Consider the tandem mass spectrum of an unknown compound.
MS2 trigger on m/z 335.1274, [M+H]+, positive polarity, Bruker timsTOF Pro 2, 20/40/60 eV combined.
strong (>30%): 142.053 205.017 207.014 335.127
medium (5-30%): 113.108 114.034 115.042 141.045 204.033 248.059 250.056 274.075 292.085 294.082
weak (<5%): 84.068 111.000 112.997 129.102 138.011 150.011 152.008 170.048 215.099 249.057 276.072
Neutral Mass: 334.1197
Formula: C16H19ClN4O2
Groups: amide, alcohol, tertiary amine, benzene ring, piperazine, pyrazole, aryl chloride
Smiles: n1c(C(=O)N2CCN(CCO)CC2)ccn1-c1ccccc1Cl
Name: 2-{4-[1-(2-chlorophenyl)-1H-pyrazole-3-carbonyl]piperazin-1-yl}ethan-1-ol
